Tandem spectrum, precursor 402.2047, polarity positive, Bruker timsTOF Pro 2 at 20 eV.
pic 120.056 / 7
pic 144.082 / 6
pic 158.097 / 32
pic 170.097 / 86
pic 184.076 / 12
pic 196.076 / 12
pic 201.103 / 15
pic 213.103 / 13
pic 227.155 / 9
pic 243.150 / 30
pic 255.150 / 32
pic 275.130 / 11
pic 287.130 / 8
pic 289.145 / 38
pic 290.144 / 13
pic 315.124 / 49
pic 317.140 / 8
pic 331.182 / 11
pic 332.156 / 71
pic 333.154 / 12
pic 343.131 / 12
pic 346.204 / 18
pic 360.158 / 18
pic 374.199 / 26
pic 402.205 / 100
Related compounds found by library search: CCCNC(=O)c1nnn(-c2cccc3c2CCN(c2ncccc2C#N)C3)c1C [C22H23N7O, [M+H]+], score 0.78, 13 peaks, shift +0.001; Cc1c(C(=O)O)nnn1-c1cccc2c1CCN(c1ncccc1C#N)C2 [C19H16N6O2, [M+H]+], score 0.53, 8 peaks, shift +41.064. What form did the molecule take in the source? [M+H]+. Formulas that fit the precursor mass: C11H25F6N7O2 (+0.1 ppm), C24H26F3NO (+1.9 ppm), C22H23N7O (+2.5 ppm); 81 CHNOPSFCl formulas within 10 ppm. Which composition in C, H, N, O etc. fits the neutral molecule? C22H23N7O. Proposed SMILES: Cc1c(C(=O)NC(C)C)nnn1-c1cccc2c1CCN(c1ccc(C#N)cn1)C2.
